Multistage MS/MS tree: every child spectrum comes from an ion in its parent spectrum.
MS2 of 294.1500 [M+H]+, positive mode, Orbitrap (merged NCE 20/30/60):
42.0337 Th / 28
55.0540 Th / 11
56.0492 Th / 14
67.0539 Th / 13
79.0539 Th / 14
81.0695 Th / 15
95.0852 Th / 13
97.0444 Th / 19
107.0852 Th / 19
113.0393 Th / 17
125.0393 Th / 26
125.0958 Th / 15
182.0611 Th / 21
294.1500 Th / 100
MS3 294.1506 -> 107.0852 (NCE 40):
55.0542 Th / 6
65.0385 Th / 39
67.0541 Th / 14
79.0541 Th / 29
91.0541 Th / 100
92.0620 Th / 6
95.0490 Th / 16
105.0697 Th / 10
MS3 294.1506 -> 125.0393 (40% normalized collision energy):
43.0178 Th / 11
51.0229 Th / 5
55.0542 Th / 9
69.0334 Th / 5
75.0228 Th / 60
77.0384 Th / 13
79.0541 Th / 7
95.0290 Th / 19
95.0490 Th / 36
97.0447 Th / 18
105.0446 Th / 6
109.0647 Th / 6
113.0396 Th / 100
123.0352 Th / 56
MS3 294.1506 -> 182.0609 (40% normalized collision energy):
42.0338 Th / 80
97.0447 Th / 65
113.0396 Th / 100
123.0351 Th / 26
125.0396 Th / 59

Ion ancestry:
C16H21FNO3+ -(C8H10FNO3)-> C8H11+
C16H21FNO3+ -(C9H15NO2)-> C7H6FO+
C16H21FNO3+ -(C7H12O)-> C9H9FNO2+
Q: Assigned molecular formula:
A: C16H20FNO3
Q: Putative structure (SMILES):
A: O=C(COc1cccc(F)c1)N1CC(C2CCOCC2)C1
